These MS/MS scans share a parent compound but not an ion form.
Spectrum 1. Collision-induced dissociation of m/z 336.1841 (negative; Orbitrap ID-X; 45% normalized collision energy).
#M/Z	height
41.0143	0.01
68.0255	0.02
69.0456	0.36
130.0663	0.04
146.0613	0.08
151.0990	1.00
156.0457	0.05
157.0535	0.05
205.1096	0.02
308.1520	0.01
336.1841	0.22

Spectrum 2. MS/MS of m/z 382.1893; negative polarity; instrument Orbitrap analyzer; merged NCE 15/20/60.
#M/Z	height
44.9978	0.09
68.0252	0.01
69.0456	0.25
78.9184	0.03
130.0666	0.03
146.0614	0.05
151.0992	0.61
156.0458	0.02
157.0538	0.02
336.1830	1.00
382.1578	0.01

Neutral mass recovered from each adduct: 337.1914 from 336.1841 as [M-H]-, 337.1911 from 382.1893 as [M+HCOO]-.
FORMULA: C19H23N5O
FRAGMENTS: from the [M-H]- precursor, 157.0535 C10H7NO-, 156.0457 C10H6NO-, 151.0990 C7H11N4-, 130.0663 C9H8N-
SMILES: CCn1cnnc1C1CCCCN1C(=O)Cc1c[nH]c2ccccc12
NAME: 1-[2-(4-ETHYL-4H-1,2,4-TRIAZOL-3-YL)PIPERIDIN-1-YL]-2-(1H-INDOL-3-YL)ETHAN-1-ONE
